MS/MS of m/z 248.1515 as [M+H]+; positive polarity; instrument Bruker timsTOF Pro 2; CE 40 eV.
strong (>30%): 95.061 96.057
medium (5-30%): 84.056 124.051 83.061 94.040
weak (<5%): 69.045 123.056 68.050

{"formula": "C12H17N5O", "smiles": "Cc1cnn(CC(=O)Nc2ccnn2C(C)C)c1"}
